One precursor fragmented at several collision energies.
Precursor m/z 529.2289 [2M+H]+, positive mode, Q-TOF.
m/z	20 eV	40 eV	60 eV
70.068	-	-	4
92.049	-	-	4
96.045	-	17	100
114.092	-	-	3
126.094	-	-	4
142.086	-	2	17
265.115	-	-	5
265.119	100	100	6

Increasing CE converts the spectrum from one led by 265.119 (C13H17N2O4+) to one led by 96.045 (C5H6NO+).
FRAGMENTS	265.119 C13H17N2O4+; 142.086 C7H12NO2+; 96.045 C5H6NO+
FORMULA	C13H16N2O4
SMILES	c1ncccc1OC(C)C(=O)N1CCCC1C(=O)O
